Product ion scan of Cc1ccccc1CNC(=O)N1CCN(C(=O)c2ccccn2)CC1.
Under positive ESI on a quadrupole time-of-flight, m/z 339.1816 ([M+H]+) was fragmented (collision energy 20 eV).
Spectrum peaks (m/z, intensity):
192.113:1.000 (C10H14N3O+)
105.070:0.235 (C8H9+)
149.071:0.116 (C8H9N2O+)
339.182:0.100 (C19H23N4O2+)
218.093:0.045 (C11H12N3O2+)
Collision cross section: 171.2
